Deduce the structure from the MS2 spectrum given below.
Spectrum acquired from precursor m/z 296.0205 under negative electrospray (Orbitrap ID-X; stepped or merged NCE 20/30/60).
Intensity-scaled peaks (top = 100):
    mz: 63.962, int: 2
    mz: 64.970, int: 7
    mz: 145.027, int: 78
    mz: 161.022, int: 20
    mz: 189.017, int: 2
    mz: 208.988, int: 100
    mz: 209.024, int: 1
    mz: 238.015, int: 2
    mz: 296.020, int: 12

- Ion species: [M-H]-
- Monoisotopic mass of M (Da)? 297.0283
- Ion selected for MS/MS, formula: C10H9F3NO4S-
- What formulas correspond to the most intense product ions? 145.027 C7H4F3-, 64.970 HO2S-
- Identify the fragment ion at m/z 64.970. HO2S-
- What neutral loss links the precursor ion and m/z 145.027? C3H5NO4S
- Which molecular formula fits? C10H10F3NO4S
- How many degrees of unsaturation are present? 5
- Contained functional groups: carboxylic acid, sulfonamide, benzene ring, trifluoromethyl
- Structure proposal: CN(CC(=O)O)S(=O)(=O)c1ccc(C(F)(F)F)cc1
